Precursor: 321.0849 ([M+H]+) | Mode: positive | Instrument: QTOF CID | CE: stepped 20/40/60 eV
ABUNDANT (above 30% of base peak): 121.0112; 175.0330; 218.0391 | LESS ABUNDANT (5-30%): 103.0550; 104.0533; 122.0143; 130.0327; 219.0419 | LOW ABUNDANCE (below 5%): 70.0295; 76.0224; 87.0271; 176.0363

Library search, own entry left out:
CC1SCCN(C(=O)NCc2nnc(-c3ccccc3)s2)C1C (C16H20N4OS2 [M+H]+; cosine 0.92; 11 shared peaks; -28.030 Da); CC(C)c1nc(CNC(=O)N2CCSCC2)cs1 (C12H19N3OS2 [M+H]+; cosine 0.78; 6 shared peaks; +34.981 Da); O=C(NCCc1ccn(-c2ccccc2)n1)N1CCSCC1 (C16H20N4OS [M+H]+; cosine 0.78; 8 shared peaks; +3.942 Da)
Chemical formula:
C14H16N4OS2
What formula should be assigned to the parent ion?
C14H17N4OS2+
Substructure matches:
urea, thioether, benzene ring
Resolved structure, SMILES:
O=C(NCc1nnc(-c2ccccc2)s1)N1CCSCC1
